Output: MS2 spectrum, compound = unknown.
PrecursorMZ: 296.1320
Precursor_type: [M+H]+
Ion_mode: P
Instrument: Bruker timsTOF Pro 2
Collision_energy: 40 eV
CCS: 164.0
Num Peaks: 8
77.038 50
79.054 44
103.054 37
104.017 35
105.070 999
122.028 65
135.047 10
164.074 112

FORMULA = C15H21NO3S
SMILES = Cc1cccc(CC(=O)N2CCC(C)S(=O)(=O)CC2)c1
